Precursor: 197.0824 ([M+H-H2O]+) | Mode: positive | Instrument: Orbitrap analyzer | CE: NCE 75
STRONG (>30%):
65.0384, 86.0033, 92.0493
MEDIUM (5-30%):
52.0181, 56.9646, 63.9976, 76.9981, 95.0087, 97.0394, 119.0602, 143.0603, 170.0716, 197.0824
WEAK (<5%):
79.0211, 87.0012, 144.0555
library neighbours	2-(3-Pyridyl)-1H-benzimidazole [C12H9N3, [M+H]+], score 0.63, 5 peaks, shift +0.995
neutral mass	214.0855
formula	C11H10N4O
fragments	170.0716 C10H8N3+; 119.0602 C7H7N2+; 92.0493 C6H6N+
class	Anilides
smiles	Nc1ccccc1NC(=O)c1cnccn1
name	BG45
